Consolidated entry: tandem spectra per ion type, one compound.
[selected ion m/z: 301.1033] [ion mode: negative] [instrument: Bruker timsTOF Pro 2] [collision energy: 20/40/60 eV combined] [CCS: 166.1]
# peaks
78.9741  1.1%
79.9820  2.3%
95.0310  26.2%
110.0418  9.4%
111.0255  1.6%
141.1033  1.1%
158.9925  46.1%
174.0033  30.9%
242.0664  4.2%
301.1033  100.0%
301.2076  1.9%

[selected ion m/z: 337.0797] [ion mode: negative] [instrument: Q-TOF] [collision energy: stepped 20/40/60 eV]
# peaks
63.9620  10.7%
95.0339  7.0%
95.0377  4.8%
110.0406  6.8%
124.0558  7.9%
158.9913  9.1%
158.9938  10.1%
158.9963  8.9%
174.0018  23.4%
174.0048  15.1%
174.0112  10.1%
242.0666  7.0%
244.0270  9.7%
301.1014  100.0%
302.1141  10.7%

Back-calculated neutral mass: 302.1106 from 301.1033 as [M-H]-, 302.1103 from 337.0797 as [M+Cl]-.
1. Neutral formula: C13H19FN2O3S
2. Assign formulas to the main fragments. from the [M-H]- precursor, 242.0664 C11H13FNO2S-; 174.0033 C6H5FNO2S-; 158.9925 C6H4FO2S-; 95.0310 C6H4F-
3. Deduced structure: CNC(=O)C(CC(C)C)NS(=O)(=O)c1ccc(F)cc1
